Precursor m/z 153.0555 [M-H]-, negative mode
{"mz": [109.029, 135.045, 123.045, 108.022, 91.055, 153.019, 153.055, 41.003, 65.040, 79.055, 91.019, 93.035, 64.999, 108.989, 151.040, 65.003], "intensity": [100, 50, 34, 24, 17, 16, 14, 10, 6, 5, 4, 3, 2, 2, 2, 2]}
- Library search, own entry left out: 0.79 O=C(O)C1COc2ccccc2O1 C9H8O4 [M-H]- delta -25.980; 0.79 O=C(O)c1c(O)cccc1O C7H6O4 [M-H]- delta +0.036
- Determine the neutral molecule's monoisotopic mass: 154.0630
- Top-ranked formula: C8H10O3
- Assign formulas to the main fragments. 135.045 C8H7O2-, 123.045 C7H7O2-, 109.029 C6H5O2-, 108.022 C6H4O2-, 91.055 C7H7-, 79.055 C6H7-, 65.040 C5H5-, 41.003 C2HO-
- Count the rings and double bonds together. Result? 4
- Which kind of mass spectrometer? Orbitrap ID-X, MSn scans merged into one pseudo-MS2
- CE: stepped or merged NCE 20/30/40/60
